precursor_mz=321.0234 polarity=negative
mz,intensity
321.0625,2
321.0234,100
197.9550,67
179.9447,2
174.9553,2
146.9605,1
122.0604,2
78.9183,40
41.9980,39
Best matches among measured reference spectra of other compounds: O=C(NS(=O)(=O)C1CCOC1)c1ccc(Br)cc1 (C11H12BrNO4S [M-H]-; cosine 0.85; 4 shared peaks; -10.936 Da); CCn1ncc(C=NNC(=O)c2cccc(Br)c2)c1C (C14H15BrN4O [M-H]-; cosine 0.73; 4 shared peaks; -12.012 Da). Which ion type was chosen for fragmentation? [M-H]-. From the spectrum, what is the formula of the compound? C14H15BrN2O2. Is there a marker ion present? 78.9183 = bromide; 41.9980 = cyanate. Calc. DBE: 8. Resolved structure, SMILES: C1(N2CC(NC(=O)c3ccc(Br)cc3)CC2=O)CC1. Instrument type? Orbitrap ID-X. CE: stepped or merged NCE 20/30/45/60.
